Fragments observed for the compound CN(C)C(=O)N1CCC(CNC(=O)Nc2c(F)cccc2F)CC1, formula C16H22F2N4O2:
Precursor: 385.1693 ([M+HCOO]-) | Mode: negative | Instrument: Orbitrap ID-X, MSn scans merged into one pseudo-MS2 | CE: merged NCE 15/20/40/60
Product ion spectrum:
<masses>339.1638 319.1573 151.0312 150.0233 128.0312 125.0354 88.0192 44.9977 41.9983</masses>
<heights>892 313 86 247 999 85 75 232 25</heights>
<annotation>"C16H21F2N4O2-" "C16H20FN4O2-" "C7H4FN2O-" "C7H3FN2O-" "C6H4F2N-" "" "C6H2N-" "" "CNO-"</annotation>
